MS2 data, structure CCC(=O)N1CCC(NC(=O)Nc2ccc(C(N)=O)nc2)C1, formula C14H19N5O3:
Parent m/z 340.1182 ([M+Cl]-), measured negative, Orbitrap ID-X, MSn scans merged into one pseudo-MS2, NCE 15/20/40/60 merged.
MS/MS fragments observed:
high: 304.1415,136.0515 | mid: 93.0458,41.9984 | low: 340.1186,66.0348
